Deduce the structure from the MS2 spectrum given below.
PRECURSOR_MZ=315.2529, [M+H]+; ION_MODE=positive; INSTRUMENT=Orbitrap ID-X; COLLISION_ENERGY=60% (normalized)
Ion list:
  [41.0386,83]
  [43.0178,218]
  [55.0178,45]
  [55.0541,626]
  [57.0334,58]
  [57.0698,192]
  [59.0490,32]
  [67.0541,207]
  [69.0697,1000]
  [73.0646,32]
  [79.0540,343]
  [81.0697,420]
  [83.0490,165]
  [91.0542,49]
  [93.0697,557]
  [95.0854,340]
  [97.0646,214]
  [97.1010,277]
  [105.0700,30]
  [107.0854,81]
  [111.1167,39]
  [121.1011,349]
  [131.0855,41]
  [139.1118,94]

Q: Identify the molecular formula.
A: C18H34O4
Q: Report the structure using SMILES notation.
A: CCCCOC(=O)CCCCCCCCC(=O)OCCCC
Q: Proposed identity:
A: Dibutyl sebacate
